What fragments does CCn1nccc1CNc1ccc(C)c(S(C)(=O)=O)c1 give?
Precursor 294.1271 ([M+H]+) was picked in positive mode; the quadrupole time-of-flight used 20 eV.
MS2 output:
> 81.045:6 "C4H5N2+"
> 97.077:10 "C5H9N2+"
> 109.077:91 "C6H9N2+"
> 198.059:11 "C9H12NO2S+"
> 294.127:100 "C14H20N3O2S+"
